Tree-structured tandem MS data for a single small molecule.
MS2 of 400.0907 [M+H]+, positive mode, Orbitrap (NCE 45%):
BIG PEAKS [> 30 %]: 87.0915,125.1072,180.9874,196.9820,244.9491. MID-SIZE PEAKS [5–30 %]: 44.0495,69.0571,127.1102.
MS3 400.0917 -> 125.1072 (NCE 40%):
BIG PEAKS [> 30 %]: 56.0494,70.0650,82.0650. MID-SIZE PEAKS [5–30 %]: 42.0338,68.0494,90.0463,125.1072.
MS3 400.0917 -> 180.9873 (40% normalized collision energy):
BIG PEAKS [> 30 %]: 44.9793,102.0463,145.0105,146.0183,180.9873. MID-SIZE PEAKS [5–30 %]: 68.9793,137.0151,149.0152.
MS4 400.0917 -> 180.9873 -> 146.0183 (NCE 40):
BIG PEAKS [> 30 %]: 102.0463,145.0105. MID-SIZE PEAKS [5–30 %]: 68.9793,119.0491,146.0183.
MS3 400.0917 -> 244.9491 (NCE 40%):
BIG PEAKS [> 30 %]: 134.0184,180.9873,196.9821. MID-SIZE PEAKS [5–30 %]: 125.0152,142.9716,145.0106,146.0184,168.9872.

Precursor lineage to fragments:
C17H23ClN3O2S2+ -(C10H10ClNO2S2)-> C7H13N2+
C17H23ClN3O2S2+ -(C8H17N3O2S)-> C9H6ClS+ -(Cl)-> C9H6S+
C17H23ClN3O2S2+ -(C8H17N3)-> C9H6ClO2S2+
FORMULA: C17H22ClN3O2S2
SMILES: Cc1sc2ccc(Cl)cc2c1S(=O)(=O)N1CCC(N2CCNCC2)C1
